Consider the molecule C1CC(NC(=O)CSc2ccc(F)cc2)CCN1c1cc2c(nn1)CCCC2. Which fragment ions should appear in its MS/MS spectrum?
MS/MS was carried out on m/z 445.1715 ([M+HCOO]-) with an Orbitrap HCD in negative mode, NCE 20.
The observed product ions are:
#;m/z;Rel. Int. (%)
1;44.9975;100
2;141.0169;6
3;257.1393;2
4;399.1644;18
